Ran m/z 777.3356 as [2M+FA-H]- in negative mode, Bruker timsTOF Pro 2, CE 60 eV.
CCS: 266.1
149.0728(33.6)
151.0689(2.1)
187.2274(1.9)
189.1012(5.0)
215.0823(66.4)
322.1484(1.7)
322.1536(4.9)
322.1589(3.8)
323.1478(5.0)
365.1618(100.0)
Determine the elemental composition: C20H22N4O3. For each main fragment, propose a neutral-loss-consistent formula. 365.1618 C20H21N4O3-; 215.0823 C12H11N2O2-; 149.0728 C8H9N2O-. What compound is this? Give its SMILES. CC(=O)Nc1cccc2c1CCN(C(=O)Nc1ccc(C)c(C(N)=O)c1)C2.
